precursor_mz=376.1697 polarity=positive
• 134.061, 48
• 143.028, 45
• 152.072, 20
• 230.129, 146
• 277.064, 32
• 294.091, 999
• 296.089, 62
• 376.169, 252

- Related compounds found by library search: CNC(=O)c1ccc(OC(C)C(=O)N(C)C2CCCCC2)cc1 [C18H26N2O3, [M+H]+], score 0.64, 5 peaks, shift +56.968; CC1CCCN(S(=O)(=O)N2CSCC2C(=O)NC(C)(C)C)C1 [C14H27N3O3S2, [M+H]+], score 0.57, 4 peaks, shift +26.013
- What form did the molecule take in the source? [M+H]+
- Possible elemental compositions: C19H23ClFN5 (-0.5 ppm), C19H25N3O3S (+2.0 ppm), C17H27F2N3S2 (+2.6 ppm), C12H22FN9O2S (+6.1 ppm), C20H26NO4P (+6.6 ppm); 81 CHNOPSFCl formulas within 10 ppm
- Assigned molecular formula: C19H25N3O3S
- Ring/double-bond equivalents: 9
- Structure, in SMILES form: Cc1nc(S(=O)(=O)Cc2ccc(C(N)=O)cc2)n(C2CCCCC2)c1C
- State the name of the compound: 4-{[(1-cyclohexyl-4,5-dimethyl-1H-imidazol-2-yl)sulfonyl]methyl}benzamide
- MS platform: Bruker timsTOF Pro 2
- Which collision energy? 20 eV
- CCS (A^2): 184.1
